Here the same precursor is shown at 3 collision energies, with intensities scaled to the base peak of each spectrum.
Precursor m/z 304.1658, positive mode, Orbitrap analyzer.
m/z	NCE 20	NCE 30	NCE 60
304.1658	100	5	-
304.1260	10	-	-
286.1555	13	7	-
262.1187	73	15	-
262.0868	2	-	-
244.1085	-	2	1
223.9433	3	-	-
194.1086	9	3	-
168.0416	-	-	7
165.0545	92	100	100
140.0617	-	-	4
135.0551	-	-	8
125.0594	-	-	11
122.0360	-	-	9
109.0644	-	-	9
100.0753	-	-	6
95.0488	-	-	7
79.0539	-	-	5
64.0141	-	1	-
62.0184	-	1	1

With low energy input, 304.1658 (C16H22N3O3+) is the prominent product ion; with high energy input, 165.0545 (C9H9O3+) is.
Adduct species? [M+H]+. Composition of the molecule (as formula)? C16H21N3O3. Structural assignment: C(C)(C)n1nc(C)cc1NC(=O)c1cc(OC)ccc1OC.
